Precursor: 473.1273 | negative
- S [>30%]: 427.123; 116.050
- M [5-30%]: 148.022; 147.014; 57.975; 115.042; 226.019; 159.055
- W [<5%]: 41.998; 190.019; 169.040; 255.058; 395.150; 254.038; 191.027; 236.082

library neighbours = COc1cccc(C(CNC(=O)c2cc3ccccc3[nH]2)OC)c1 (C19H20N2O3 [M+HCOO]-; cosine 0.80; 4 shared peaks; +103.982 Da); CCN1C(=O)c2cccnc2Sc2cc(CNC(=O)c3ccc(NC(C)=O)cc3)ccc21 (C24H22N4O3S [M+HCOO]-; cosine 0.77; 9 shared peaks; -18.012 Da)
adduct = [M+HCOO]-
candidate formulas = C11H27F2N4O7PS (-3.5 ppm), C24H20N4O2S (-3.7 ppm), C16H22ClFN8OS (-4.4 ppm); 125 CHNOPSFCl formulas within 5 ppm
formula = C24H20N4O2S
smiles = CCN1C(=O)c2cccnc2Sc2cc(CNC(=O)c3cccc4[nH]ccc34)ccc21
name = N-[(6-ETHYL-5-OXO-5,6-DIHYDROPYRIDO[2,3-B][1,5]BENZOTHIAZEPIN-9-YL)METHYL]-1H-INDOLE-4-CARBOXAMIDE
instrument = Orbitrap ID-X
collision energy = NCE 15/20/60 merged
